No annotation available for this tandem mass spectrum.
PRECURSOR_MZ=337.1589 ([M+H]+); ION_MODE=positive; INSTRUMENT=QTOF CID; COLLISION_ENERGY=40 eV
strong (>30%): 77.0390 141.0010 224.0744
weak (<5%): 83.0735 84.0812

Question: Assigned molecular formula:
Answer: C17H24N2O3S
Question: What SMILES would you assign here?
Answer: O=C(C1CCCCN1S(=O)(=O)c1ccccc1)N1CCCCC1
Question: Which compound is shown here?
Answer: 1-(benzenesulfonyl)-2-(piperidine-1-carbonyl)piperidine
